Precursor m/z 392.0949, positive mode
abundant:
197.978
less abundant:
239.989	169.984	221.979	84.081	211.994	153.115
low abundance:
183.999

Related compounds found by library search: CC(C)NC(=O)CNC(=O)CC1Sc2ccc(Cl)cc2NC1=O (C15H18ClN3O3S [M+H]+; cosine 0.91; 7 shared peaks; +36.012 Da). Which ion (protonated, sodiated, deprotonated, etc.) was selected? [M+H]+. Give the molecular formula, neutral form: C17H18ClN5O2S. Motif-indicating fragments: 84.081 = tetrahydropyridinium (piperidine type). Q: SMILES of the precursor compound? O=C1Nc2cc(Cl)ccc2SC1CC(=O)N1CCC(n2cncn2)CC1. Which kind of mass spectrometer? Bruker timsTOF Pro 2. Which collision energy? 40 eV. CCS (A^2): 189.4.
